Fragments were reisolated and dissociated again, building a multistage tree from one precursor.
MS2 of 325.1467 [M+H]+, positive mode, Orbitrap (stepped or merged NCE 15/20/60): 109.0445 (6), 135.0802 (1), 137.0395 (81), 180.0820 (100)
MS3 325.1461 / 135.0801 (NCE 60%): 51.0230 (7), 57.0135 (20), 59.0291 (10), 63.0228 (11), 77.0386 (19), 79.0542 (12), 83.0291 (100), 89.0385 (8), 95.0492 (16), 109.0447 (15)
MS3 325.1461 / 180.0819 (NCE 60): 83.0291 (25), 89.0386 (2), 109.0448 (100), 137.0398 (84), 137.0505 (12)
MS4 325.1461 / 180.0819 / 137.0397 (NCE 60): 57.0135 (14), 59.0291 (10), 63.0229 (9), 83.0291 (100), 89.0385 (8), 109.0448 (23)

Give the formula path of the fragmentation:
C18H18FN4O+, minus C8H7N3 gives C10H11FNO+, minus C2H5N gives C8H6FO+
Elemental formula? C18H17FN4O
Best-matching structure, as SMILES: Cc1cccc(C(=O)NCCn2cc(-c3ccccc3)nn2)c1F
